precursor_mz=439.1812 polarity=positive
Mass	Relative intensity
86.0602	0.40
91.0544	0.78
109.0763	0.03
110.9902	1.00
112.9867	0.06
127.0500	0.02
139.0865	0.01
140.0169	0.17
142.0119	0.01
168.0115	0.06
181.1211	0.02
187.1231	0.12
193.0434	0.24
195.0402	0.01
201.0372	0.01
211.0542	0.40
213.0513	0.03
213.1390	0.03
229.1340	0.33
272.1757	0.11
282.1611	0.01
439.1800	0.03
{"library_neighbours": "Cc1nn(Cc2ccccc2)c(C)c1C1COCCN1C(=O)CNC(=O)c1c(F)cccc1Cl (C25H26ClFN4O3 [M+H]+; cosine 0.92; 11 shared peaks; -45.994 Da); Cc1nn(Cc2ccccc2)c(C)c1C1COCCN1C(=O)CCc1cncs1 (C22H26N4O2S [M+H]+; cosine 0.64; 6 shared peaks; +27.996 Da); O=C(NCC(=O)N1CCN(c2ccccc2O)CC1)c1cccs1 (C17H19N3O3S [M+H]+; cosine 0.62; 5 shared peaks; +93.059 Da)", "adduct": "[M+H]+", "candidate_formulas": "C19H25F2N6O2P (-1.2 ppm), C23H26N4O3S (+3.1 ppm), C17H28F6N2O2S (-8.3 ppm); 204 CHNOPSFCl formulas within 10 ppm", "formula": "C23H26N4O3S", "precursor_ion": "C23H27N4O3S+", "diagnostic_ions": "91.0544 = benzyl/tropylium", "rdbe": "13", "smiles": "Cc1nn(Cc2ccccc2)c(C)c1C1COCCN1C(=O)CNC(=O)c1cccs1", "name": "N-{2-[3-(1-benzyl-3,5-dimethyl-1H-pyrazol-4-yl)morpholin-4-yl]-2-oxoethyl}thiophene-2-carboxamide", "instrument": "Bruker timsTOF Pro 2", "collision_energy": "40 eV", "ccs": "197.4"}
